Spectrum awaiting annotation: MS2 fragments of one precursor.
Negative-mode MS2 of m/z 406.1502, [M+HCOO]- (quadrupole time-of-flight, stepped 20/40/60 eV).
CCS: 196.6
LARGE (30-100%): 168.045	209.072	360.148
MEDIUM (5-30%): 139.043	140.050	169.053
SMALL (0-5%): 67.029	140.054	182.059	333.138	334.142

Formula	C20H19N5O2
Smiles	C(=O)(NCCCn1cccn1)c1cc(-c2ccccc2)nc2onc(C)c12
